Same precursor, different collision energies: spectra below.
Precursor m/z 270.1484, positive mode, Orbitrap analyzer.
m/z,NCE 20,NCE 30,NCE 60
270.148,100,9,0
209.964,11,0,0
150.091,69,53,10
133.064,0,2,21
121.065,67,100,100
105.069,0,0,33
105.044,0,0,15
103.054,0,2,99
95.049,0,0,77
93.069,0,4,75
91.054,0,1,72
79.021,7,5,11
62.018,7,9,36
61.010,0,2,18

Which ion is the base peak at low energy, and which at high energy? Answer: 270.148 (C17H20NO2+) and 121.065 (C8H9O+), respectively.
Which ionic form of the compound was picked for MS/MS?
[M+H-H2O]+
MolecularFormula:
C17H21NO3
Connectivity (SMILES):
CC(NCCc1ccc(O)cc1)C(O)c1ccc(O)cc1
Library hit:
ritodrine
